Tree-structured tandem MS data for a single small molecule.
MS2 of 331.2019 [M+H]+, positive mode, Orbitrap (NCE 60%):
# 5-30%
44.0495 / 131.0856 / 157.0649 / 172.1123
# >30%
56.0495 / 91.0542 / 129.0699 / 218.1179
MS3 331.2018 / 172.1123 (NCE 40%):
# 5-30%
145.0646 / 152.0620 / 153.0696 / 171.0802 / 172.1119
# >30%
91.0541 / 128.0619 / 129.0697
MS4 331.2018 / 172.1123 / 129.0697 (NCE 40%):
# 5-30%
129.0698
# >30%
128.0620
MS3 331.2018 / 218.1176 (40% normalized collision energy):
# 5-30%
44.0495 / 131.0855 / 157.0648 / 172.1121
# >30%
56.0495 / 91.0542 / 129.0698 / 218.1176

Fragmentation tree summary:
C19H27N2O3+, minus C7H13NO3 gives C12H14N+, minus C2H5N gives C10H9+
C19H27N2O3+, minus C6H11NO gives C13H16NO2+
Formula: C19H26N2O3
Smiles: CC(C(=O)NC1CCCC1)N1CC(C(=O)O)C(c2ccccc2)C1
Name: rac-(3R,4S)-1-[1-(cyclopentylcarbamoyl)ethyl]-4-phenylpyrrolidine-3-carboxylic acid
